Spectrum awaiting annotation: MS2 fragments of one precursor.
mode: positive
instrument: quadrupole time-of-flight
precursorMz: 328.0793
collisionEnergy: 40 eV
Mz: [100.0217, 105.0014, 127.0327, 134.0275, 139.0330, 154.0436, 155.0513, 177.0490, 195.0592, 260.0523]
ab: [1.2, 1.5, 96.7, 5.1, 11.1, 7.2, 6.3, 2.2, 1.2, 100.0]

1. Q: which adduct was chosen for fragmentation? [M+H]+
2. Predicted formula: C13H17N3O3S2
3. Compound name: N-[5-(cyclopropanesulfonyl)-4H,5H,6H,7H-[1,3]thiazolo[5,4-c]pyridin-2-yl]cyclopropanecarboxamide
4. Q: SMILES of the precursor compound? O=C(Nc1nc2c(s1)CN(S(=O)(=O)C1CC1)CC2)C1CC1
